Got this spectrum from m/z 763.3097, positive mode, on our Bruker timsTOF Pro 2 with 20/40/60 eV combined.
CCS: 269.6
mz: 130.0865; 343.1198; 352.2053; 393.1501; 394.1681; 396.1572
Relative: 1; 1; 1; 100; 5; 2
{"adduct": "[2M+Na]+", "neutral_mass": "370.1605", "formula": "C20H20F2N4O", "precursor_ion": "C40H40F4N8NaO2+"}
